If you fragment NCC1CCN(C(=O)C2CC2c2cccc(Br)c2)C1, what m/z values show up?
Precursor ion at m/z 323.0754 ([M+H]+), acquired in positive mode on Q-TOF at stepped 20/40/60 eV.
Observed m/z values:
Mass         RA           annotation
84.0814      12           C5H10N+
101.1077     33           C5H13N2+
115.0546     32           C9H7+
116.0625     35           C9H8+
127.0867     2            C6H11N2O+
144.0575     100          C10H8O+
222.9762     5            C10H8BrO+
323.0756     75           C15H20BrN2O+
CCS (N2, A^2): 175.6
